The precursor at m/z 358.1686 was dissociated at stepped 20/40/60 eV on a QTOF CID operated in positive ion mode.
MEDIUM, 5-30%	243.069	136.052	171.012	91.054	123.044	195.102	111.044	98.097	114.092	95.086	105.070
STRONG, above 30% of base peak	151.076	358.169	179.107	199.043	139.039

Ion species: [M+H]+
What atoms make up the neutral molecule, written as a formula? C17H27NO5S
Enter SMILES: CCOc1cc(S(=O)(=O)N2CC(C)OC(C)C2)c(OCC)cc1C
Compound: 4-(2,5-diethoxy-4-methylbenzenesulfonyl)-2,6-dimethylmorpholine
